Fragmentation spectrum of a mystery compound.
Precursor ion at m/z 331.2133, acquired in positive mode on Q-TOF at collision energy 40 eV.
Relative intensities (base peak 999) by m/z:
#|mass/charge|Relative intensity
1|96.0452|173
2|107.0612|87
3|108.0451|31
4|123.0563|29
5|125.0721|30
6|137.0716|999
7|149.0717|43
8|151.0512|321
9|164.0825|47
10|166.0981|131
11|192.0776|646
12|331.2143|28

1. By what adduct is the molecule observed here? [M+H]+
2. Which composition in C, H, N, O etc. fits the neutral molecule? C18H26N4O2
3. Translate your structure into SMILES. COc1ncnc2c1CN(C(=O)NC1CC1C1CCCCC1)CC2
4. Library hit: N-(2-cyclohexylcyclopropyl)-4-methoxy-5H,6H,7H,8H-pyrido[4,3-d]pyrimidine-6-carboxamide
